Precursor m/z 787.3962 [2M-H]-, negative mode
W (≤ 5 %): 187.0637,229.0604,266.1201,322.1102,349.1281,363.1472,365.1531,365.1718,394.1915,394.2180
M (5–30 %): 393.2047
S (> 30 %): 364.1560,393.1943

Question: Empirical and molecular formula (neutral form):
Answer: C22H26N4O3
Question: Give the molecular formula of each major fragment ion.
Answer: 393.1943 C22H25N4O3-
Question: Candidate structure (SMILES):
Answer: CCOc1cc2c(c3[nH]c(C(=O)NCc4ccc(N(C)C)nc4)cc13)OC(C)C2
Question: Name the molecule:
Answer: N-{[6-(dimethylamino)pyridin-3-yl]methyl}-5-ethoxy-2-methyl-2H,3H,8H-furo[3,2-g]indole-7-carboxamide
Question: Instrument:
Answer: Bruker timsTOF Pro 2
Question: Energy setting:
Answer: stepped 20/40/60 eV
Question: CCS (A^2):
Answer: 276.2
